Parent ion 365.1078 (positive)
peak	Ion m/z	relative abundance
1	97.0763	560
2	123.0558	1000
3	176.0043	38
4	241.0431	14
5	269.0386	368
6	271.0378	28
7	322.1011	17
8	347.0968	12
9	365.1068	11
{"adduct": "[M+H]+", "formula": "C19H16N4O2S", "fragments": "269.0386 C14H9N2O2S+, 176.0043 C8H4N2OS+, 123.0558 C6H7N2O+, 97.0763 C5H9N2+", "smiles": "Cc1cc(C(=O)Nc2nc3ccc(Oc4ccccc4)cc3s2)n(C)n1", "instrument": "Bruker timsTOF Pro 2", "collision_energy": "40 eV", "ccs": "195.6"}
